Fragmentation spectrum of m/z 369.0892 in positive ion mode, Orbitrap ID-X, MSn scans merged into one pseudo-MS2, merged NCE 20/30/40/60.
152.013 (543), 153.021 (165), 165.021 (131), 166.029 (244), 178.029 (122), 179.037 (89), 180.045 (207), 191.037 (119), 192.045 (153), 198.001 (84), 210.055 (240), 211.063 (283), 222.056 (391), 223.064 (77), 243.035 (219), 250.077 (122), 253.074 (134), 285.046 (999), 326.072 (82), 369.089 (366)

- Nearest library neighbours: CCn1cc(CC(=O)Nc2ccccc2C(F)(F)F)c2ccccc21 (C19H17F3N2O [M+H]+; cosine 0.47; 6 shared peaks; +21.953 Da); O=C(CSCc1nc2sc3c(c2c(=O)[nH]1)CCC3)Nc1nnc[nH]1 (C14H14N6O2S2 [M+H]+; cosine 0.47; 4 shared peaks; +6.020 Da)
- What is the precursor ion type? [M+H]+
- Candidate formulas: C14H17ClN6O2S (-0.8 ppm), C21H17ClO4 (+1.1 ppm), C17H10F2N6O2 (-3.8 ppm), C11H24Cl2FN2O4P (-4.2 ppm); 77 CHNOPSFCl formulas within 5 ppm
- What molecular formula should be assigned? C14H17ClN6O2S
- What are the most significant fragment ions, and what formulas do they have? 285.046 C12H14ClN2O2S+; 253.074 C12H14ClN2O2+; 243.035 C10H12ClN2OS+; 211.063 C10H12ClN2O+; 153.021 C7H6ClN2+
- Propose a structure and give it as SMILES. Cn1nnnc1SCC(=O)Nc1cc(Cl)ccc1N1CCOCC1
